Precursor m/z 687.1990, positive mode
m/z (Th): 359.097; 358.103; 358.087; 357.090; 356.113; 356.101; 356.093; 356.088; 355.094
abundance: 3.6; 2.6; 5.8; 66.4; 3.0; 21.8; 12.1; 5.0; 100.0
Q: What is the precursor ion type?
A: [2M+Na]+
Q: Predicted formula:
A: C16H17ClN4O2
Q: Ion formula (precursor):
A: C32H34Cl2N8NaO4+
Q: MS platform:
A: Bruker timsTOF Pro 2
Q: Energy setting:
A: 20 eV
Q: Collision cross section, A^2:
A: 262.1
